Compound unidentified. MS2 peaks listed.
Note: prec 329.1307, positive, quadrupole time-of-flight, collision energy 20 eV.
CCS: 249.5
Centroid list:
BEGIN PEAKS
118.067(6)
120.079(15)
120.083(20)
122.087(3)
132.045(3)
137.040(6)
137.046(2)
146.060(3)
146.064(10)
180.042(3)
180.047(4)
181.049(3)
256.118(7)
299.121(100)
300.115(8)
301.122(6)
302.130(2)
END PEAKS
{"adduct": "[M+H]+", "formula": "C18H17FN2O3", "smiles": "O=C(NCc1cc(F)cc2c1OCOC2)N1Cc2ccccc2C1"}
